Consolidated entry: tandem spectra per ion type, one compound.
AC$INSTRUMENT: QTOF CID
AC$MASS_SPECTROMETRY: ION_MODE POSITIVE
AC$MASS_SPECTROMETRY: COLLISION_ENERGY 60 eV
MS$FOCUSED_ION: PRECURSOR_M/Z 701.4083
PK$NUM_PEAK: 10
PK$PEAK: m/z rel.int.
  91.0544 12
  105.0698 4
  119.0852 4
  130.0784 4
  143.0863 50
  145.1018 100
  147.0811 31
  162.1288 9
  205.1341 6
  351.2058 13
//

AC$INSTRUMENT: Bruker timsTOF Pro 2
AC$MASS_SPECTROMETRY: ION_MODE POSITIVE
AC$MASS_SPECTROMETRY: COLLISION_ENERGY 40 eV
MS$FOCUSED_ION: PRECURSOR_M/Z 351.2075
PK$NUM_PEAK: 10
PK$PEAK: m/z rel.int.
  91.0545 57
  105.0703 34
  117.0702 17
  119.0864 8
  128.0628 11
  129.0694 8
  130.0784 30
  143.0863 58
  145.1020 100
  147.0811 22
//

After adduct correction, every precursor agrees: 350.2005 from 701.4083 as [2M+H]+; 350.2002 from 351.2075 as [M+H]+.
{"formula": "C22H26N2O2", "fragments": "from the [2M+H]+ precursor, 351.2058 C22H27N2O2+; 147.0811 C10H11O+; 145.1018 C11H13+; 143.0863 C11H11+; 91.0544 C7H7+", "smiles": "Cc1cccc(CC2CN(C(=O)NC(C)C3COc4ccccc43)C2)c1"}
